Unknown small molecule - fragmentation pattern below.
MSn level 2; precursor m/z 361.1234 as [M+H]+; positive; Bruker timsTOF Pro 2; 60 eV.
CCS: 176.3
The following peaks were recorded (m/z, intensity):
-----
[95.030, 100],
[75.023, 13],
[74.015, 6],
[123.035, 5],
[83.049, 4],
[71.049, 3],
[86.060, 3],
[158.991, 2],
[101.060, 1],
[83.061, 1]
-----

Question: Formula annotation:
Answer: C15H21FN2O5S
Question: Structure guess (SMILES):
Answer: O=C(CCCNS(=O)(=O)c1ccc(F)cc1)NC1(CO)CCOC1
Question: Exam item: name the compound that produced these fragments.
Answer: 4-(4-fluorobenzenesulfonamido)-N-[3-(hydroxymethyl)oxolan-3-yl]butanamide
